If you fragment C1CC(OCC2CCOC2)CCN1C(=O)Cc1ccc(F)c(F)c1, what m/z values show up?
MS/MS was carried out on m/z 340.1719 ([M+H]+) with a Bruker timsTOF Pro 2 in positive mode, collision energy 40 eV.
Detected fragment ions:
84.081 (999) "C5H10N+" | 127.036 (427) "C7H5F2+" | 238.104 (183) "C13H14F2NO+"
CCS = 174.4
